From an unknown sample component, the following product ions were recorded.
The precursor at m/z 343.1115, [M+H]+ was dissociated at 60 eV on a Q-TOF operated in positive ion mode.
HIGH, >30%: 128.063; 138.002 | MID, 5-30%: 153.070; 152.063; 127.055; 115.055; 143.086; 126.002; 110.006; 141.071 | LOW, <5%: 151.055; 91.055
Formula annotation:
C18H18N2O3S
Inferred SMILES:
O=C(O)c1csc(CCNC(=O)C2CC23CCc2ccccc23)n1
